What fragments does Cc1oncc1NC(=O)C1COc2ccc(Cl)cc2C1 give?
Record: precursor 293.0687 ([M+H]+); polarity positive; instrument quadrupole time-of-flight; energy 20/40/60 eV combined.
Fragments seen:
abundant: 103.0550 [C8H7+],139.0316 [C8H8Cl+],167.0268 [C9H8ClO+] | less abundant: 77.0394 [C6H5+],99.0556 [C4H7N2O+],131.0497 [C9H7O+],132.0575,195.0215 [C10H8ClO2+],276.0436 [C14H11ClNO3+] | low abundance: 136.0399 [C7H6NO2+],234.0326,293.0709 [C14H14ClN2O3+]
CCS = 245.6
